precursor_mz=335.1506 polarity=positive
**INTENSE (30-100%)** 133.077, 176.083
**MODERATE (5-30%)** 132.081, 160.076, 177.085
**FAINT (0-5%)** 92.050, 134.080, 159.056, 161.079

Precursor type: [M+H]+. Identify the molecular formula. C19H18N4O2. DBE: 13. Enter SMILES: C(C)(NC(=O)c1cnc2ccc(C)cn12)c1ccc2c(c1)CC(=O)N2. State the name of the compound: 6-methyl-N-[1-(2-oxo-2,3-dihydro-1H-indol-5-yl)ethyl]imidazo[1,2-a]pyridine-3-carboxamide. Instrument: Bruker timsTOF Pro 2. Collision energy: 40 eV. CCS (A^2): 192.2.
